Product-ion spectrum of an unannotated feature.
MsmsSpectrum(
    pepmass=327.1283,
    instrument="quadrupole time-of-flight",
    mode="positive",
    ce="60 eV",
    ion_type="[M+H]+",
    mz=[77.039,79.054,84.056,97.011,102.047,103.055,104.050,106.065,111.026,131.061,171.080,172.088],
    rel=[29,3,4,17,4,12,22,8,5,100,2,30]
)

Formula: C17H18N4OS
Smiles: Cc1nc(C(NC(=O)CCc2ccsc2)c2ccccc2)n[nH]1
